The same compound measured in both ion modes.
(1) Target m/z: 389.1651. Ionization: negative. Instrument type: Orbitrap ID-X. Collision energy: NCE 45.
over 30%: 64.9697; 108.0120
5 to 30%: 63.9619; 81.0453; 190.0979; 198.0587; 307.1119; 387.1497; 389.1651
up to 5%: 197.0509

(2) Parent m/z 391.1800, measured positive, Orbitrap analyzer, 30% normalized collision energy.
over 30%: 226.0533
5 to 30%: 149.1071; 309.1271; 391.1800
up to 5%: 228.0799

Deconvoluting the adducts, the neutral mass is 390.1724 from 389.1651 as [M-H]-, 390.1727 from 391.1800 as [M+H]+.
{"formula": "C19H26N4O3S", "fragments": "from the [M-H]- precursor, 198.0587 C9H12NO2S-; 108.0120 C2H6NO2S-; 81.0453 C4H5N2-; 64.9697 HO2S-; 63.9619 O2S-", "smiles": "CCNS(=O)(=O)c1ccc(C)c(C(=O)N2CCCCC2c2ccnn2C)c1"}
